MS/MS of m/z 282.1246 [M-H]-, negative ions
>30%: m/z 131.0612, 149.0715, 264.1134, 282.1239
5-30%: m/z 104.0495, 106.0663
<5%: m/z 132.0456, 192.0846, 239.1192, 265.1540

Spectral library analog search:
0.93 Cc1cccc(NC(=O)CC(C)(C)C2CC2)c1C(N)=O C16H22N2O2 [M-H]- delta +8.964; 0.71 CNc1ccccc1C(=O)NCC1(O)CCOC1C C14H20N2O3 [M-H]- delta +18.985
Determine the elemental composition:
C16H17N3O2
Elemental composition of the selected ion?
C16H16N3O2-
Which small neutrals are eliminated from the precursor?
H2O (water) to 264.1134
Connectivity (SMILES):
Cc1cccc(NC(=O)CCc2ccncc2)c1C(N)=O
Instrument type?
Bruker timsTOF Pro 2
Which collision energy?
20/40/60 eV combined
Collision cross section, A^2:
191.4
